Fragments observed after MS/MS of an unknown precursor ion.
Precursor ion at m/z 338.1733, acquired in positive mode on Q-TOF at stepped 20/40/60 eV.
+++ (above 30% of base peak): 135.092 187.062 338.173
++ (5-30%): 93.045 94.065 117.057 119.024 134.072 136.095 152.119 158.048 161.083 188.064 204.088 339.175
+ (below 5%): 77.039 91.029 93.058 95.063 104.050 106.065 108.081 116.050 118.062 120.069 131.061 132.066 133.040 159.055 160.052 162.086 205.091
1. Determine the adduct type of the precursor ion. [M+H]+
2. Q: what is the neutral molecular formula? C17H19N7O
3. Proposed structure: Cn1ncc2c1CCCC2NC(=O)Nc1ccc(-n2cccn2)nc1
